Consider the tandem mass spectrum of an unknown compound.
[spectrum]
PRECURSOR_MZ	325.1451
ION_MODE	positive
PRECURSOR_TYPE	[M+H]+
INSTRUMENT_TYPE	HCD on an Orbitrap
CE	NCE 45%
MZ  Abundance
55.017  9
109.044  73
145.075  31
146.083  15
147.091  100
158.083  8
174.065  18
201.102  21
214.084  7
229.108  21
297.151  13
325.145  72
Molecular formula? C18H17FN4O. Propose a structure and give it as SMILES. c1ccc(Nc2nc(=O)c(Cc3ccc(F)cc3)n[nH]2)c(C)c1C.
